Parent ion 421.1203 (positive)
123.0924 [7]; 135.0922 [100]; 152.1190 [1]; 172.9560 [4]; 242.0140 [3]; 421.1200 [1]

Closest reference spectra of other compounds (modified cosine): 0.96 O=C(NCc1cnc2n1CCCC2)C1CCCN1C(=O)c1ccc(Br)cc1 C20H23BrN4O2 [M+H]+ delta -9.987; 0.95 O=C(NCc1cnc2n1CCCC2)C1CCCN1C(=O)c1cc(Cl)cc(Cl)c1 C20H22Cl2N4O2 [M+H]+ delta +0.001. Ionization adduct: [M+H]+. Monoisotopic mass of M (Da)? 420.1120. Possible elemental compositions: C15H19ClF2N6O4 (+1.4 ppm), C12H21F4N6O2PS (+2.3 ppm), C20H22Cl2N4O2 (+2.5 ppm), C14H20F4N2O8 (-6.1 ppm), C15H25ClN6O2S2 (-9.2 ppm); 241 CHNOPSFCl formulas within 10 ppm. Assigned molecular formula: C20H22Cl2N4O2. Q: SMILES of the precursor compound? N1(C(=O)c2ccc(Cl)c(Cl)c2)CCCC1C(=O)NCc1cnc2n1CCCC2. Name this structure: 1-(3,4-dichlorobenzoyl)-N-({5H,6H,7H,8H-imidazo[1,2-a]pyridin-3-yl}methyl)pyrrolidine-2-carboxamide. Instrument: Bruker timsTOF Pro 2. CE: 40 eV. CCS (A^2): 192.4.
